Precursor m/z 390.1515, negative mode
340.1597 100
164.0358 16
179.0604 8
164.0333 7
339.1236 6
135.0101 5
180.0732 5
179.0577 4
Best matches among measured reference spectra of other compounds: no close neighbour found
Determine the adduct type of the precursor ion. [M-H]-
Formulas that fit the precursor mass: C22H24F3NS (+1.6 ppm), C21H23F2NO4 (-1.9 ppm), C14H20F3N7O3 (+2.1 ppm), C19H25N3O4S (+5.6 ppm); 103 CHNOPSFCl formulas within 10 ppm
Formula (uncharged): C21H23F2NO4
Key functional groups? amide, methoxy, benzene ring
Connectivity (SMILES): COc1ccc(C(=O)NCC2(c3ccccc3)CCOCC2)c(OC(F)F)c1
Instrument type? Bruker timsTOF Pro 2
CE: 40 eV
CCS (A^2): 193.3
